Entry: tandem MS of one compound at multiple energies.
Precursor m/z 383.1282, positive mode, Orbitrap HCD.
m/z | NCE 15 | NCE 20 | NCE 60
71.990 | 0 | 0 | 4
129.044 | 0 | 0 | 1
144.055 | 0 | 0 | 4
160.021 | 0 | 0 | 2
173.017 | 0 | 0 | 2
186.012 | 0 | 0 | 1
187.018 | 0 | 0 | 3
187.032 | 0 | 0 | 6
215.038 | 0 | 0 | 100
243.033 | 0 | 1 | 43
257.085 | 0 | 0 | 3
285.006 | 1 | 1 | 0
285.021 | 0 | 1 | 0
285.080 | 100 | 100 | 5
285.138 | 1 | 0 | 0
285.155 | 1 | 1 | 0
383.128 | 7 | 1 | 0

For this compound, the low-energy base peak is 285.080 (C14H13N4OS+) and the high-energy base peak is 215.038 (C10H7N4S+).
Q: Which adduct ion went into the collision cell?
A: [M+H]+
Q: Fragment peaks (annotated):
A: 285.080 C14H13N4OS+; 243.033 C11H7N4OS+; 215.038 C10H7N4S+
Q: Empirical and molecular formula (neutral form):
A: C18H18N6O2S
Q: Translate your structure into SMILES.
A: Cc1cc(NC(=O)CSc2nnc3c4ccccc4n(C(C)C)c3n2)no1
